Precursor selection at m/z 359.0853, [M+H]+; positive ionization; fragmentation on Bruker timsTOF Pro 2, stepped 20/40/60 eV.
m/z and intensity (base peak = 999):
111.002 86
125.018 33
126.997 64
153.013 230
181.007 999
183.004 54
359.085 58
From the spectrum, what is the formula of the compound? C21H14N2O2S
Report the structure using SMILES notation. O=C1C2C3c4ccccc4C(c4ccccc43)C2C(=O)N1c1nccs1
